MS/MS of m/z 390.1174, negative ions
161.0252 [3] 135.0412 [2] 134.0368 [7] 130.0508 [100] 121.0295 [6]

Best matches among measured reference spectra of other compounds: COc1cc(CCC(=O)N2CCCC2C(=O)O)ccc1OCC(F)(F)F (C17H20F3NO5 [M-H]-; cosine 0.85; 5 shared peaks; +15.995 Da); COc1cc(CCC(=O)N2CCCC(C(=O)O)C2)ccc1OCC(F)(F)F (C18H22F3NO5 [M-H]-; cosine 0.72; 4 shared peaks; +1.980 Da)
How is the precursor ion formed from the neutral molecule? [M-H]-
Molecular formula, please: C17H20F3NO6
Top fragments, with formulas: 134.0368 C8H6O2-, 130.0508 C5H8NO3-, 121.0295 C7H5O2-
Can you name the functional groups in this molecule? carboxylic acid, amide, methoxy, benzene ring, morpholine, trifluoromethyl
Structure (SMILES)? COc1cc(CCC(=O)N2CCOC(C(=O)O)C2)ccc1OCC(F)(F)F
Chemical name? 4-{3-[3-methoxy-4-(2,2,2-trifluoroethoxy)phenyl]propanoyl}morpholine-2-carboxylic acid
Instrument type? Bruker timsTOF Pro 2
Collision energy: 60 eV
CCS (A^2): 183.6
